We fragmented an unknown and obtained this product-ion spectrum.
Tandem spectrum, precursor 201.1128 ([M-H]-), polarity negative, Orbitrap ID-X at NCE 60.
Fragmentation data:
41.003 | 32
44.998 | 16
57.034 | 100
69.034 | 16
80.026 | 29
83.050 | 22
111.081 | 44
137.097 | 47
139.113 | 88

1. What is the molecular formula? C10H18O4
2. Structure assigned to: sebacic acid
3. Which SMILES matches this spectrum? C(CCCCCC(=O)O)CCC(=O)O
